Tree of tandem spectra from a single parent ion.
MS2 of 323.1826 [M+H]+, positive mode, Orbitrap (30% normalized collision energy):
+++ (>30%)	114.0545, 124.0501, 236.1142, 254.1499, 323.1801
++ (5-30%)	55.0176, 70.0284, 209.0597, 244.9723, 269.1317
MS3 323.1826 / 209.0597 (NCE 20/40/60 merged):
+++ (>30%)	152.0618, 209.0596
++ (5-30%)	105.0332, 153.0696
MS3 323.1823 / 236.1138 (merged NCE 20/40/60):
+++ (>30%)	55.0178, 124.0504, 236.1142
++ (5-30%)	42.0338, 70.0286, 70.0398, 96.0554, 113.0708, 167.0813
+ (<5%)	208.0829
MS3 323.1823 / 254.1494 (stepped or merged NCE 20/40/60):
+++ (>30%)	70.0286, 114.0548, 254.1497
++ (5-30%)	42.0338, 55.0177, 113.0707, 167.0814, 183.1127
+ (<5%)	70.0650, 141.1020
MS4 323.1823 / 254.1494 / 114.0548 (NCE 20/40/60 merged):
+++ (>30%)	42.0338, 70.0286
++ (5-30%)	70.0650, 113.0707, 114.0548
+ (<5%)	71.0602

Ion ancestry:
C14H23N6O3+, minus C4H9NO gives C10H14N5O2+
C14H23N6O3+, minus C2H3N3 gives C12H20N3O3+, minus C7H12N2O gives C5H8NO2+
Top-ranked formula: C14H22N6O3. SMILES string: O=C(CCn1cncn1)N1CCN(C(=O)N2CCOCC2)CC1.
